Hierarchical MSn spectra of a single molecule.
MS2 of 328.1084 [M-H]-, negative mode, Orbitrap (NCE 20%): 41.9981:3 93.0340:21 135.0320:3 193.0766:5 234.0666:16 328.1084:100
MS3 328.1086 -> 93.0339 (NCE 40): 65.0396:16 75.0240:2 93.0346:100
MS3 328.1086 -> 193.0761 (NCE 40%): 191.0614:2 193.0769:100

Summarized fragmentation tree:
C20H14N3O2- -(C14H9N3O)-> C6H5O-
C20H14N3O2- -(C7H5NO2)-> C13H9N2-
What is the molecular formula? C20H15N3O2. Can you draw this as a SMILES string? O=C(NNc1c2ccccc2nc2ccccc12)c1ccc(O)cc1.
